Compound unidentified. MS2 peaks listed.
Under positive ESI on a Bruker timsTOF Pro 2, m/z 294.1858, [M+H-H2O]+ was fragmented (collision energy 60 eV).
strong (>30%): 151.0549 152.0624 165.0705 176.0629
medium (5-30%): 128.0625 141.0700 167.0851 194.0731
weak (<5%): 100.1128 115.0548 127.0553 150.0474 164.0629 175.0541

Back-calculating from [M+H-H2O]+, 294.1858 + 17.0033 yields a neutral mass of 311.1891 Da.
Entry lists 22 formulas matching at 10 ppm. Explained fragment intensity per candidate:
C20H25NO2 +1.8 ppm, 99%
C10H23F2N7O2 +3.1 ppm, 45%
C12H29N3O4S +3.9 ppm, 55%
C13H22FN7O +6.8 ppm, 59%
Chosen: C20H25NO2. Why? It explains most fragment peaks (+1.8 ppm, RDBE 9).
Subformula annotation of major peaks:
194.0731 C14H10O+, loss of C6H14N
176.0629 C14H8+, loss of C6H16NO
167.0851 C13H11+, loss of C7H13NO
165.0705 C13H9+, loss of C7H15NO
152.0624 C12H8+, loss of C8H16NO
151.0549 C12H7+, loss of C8H17NO
150.0474 C12H6+, loss of C8H18NO
141.0700 C11H9+, loss of C9H15NO
128.0625 C10H8+, loss of C10H16NO
Parts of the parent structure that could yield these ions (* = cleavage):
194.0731 *C(=O)C1CC1c1cccc2ccccc12
167.0851 *C1CC1c1cccc2ccccc12
165.0705 *C1CC1c1cccc2ccccc12
152.0624 *CC(*)c1cccc2ccccc12
Answer: N-ethyl-N-(2-hydroxy-2-methylpropyl)-2-(naphthalen-1-yl)cyclopropane-1-carboxamide; C20H25NO2; CCN(CC(C)(C)O)C(=O)C1CC1c1cccc2ccccc12
